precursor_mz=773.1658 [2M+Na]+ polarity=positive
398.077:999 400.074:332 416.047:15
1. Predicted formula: C19H18ClNO5
2. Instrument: Bruker timsTOF Pro 2
3. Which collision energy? 20 eV
4. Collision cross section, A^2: 265.8
